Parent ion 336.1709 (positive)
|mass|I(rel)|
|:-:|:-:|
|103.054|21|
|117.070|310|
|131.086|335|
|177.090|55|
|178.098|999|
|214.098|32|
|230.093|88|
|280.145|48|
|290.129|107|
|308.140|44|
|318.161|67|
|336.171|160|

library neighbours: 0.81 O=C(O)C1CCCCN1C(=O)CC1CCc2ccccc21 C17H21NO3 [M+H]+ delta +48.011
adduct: [M+H]+
formula: C20H21N3O2
smiles: c1c(NC(=O)C2(c3ccccc3)CCC2)cccc1N1CCNC1=O
instrument: Orbitrap ID-X
collision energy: 30% (normalized)
